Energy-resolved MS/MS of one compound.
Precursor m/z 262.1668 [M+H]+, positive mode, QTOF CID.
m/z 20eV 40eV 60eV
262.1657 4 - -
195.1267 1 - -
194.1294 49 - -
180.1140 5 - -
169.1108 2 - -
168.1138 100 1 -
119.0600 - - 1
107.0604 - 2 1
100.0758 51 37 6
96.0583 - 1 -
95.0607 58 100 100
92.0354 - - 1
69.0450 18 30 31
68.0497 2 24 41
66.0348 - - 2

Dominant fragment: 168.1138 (C8H14N3O+) at low energy, 95.0607 (C5H7N2+) at high energy.
Q: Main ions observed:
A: 194.1294 C10H16N3O+, 168.1138 C8H14N3O+, 100.0758 C5H10NO+, 95.0607 C5H7N2+, 69.0450 C3H5N2+, 68.0497 C4H6N+
Q: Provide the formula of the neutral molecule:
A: C13H19N5O
Q: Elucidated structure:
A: COC1CC(c2ncc[nH]2)N(Cc2c[nH]nc2C)C1
Q: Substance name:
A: 4-{[(4R)-2-(1H-imidazol-2-yl)-4-methoxypyrrolidin-1-yl]methyl}-3-methyl-1H-pyrazole
